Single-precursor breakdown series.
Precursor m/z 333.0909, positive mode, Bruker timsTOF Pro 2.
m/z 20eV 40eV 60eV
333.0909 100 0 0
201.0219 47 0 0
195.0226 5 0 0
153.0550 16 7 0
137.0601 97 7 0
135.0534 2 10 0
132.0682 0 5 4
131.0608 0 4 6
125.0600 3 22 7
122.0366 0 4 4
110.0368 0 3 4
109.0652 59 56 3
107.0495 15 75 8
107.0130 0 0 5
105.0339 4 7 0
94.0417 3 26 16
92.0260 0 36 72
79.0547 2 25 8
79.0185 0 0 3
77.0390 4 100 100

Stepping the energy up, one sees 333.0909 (C16H17N2O4S+) lose its lead to 77.0390 (C6H5+).
adduct: [M+H]+
fragments: 201.0219 C8H9O4S+; 137.0601 C8H9O2+; 125.0600 C7H9O2+; 109.0652 C7H9O+; 107.0495 C7H7O+; 94.0417 C6H6O+; 92.0260 C6H4O+; 79.0547 C6H7+
formula: C16H16N2O4S
smiles: COc1ccc(OC)c(S(=O)(=O)n2c(C)nc3ccccc32)c1
